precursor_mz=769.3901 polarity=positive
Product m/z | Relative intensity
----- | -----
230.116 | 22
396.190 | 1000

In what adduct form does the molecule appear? [2M+Na]+. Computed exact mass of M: 373.2002. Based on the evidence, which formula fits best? C20H27N3O4. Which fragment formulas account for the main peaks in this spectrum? 396.190 C20H27N3NaO4+. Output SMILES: COc1ccc(C(N)=O)cc1NC(=O)C1CCCN1C(=O)C1CCCCC1. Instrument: Bruker timsTOF Pro 2. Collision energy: 60 eV. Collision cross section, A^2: 270.1.
